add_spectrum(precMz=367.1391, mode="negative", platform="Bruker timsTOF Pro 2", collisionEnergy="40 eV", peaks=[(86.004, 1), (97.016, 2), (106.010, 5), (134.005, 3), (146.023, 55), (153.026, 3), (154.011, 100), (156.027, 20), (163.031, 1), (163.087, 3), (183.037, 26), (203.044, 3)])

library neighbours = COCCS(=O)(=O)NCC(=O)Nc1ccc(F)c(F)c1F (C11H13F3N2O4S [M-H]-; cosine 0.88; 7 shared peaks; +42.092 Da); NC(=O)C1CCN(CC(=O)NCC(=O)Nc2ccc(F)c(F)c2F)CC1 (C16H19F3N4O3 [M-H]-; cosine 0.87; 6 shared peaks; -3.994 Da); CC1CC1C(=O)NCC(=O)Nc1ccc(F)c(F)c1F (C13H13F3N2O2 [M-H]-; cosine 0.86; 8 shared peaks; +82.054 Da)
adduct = [M-H]-
formula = C17H19F3N4O2
fragments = 183.037 C8H5F2N2O-; 154.011 C7H2F2NO-; 146.023 C6H3F3N-
smiles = Cc1nn(C)c(C)c1CCC(=O)NCC(=O)Nc1ccc(F)c(F)c1F
